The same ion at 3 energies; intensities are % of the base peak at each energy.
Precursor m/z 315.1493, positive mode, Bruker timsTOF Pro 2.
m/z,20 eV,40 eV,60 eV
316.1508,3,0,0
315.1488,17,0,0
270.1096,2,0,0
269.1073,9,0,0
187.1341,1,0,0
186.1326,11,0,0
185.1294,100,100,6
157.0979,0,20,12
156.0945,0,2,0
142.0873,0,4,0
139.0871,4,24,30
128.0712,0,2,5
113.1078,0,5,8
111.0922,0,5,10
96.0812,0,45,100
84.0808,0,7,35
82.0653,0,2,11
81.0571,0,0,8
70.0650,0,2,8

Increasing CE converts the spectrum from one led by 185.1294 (C9H17N2O2+) to one led by 96.0812 (C6H10N+).
- which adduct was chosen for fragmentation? [M+H]+
- Which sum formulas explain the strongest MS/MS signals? 185.1294 C9H17N2O2+; 157.0979 C7H13N2O2+; 139.0871 C7H11N2O+; 111.0922 C6H11N2+; 96.0812 C6H10N+; 84.0808 C5H10N+; 82.0653 C5H8N+
- Formula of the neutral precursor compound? C13H22N4O3S
- Candidate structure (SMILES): CCOC(=O)NC1CCCN(Cc2nnc(OCC)s2)C1
- Identity: ethyl N-{1-[(5-ethoxy-1,3,4-thiadiazol-2-yl)methyl]piperidin-3-yl}carbamate
